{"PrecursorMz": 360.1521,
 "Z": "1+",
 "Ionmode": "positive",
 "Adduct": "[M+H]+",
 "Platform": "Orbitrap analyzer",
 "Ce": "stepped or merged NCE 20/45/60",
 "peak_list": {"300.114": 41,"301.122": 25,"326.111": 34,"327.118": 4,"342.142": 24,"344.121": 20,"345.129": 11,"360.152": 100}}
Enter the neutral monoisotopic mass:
359.1441
For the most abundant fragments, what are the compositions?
326.111 C19H13BN3O2+, 301.122 C19H15N3O+, 300.114 C19H14N3O+
The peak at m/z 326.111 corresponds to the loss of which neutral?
CH6O
Write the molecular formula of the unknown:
C20H18BN3O3
Total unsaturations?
14
Which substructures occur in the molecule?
methoxy; benzene ring; pyridine; pyrazole
Candidate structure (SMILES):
c1cc(B(O)O)c(OC)c(-c2nc3ccc4[nH]ncc4c3c3c2CCC3)c1
